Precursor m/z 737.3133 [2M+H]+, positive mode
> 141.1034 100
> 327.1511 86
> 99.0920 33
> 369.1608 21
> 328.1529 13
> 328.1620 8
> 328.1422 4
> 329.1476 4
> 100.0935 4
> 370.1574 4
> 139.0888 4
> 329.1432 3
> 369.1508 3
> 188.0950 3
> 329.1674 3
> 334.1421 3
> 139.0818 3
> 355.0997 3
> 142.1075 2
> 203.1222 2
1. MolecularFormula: C16H24N4O4S
2. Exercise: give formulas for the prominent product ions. 141.1034 C7H13N2O+, 99.0920 C5H11N2+
3. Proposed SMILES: CC(=O)N1CCN(CC(=O)Nc2cc(S(N)(=O)=O)cc(C)c2C)CC1
4. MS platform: Bruker timsTOF Pro 2
5. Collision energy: 60 eV
6. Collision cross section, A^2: 257.0
